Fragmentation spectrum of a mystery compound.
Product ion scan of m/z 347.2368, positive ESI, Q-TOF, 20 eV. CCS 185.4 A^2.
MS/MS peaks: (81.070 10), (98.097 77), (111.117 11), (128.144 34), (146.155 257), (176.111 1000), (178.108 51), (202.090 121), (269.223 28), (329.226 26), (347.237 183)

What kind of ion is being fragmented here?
[M+H]+
Give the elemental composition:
C17H34N2O3S
Resolved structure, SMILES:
CCS(=O)C1CCCCC1NC(=O)NCC(C)(C)C(O)C(C)C
Name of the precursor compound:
1-[2-(ethanesulfinyl)cyclohexyl]-3-(3-hydroxy-2,2,4-trimethylpentyl)urea
